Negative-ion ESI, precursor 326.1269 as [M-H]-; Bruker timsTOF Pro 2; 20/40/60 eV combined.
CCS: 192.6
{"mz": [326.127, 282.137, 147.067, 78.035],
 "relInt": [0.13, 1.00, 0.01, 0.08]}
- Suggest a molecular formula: C16H17N5O3
- Which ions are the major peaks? 282.137 C15H16N5O-; 78.035 C5H4N-
- What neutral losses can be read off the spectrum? CO2 (carbon dioxide) to 282.137
- Which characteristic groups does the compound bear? carboxylic acid, amide, pyridine, piperidine, pyrimidine
- State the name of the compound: 5-{[1-(pyrimidin-2-yl)piperidin-4-yl]carbamoyl}pyridine-2-carboxylic acid
- Predicted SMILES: O=C(NC1CCN(c2ncccn2)CC1)c1ccc(C(=O)O)nc1
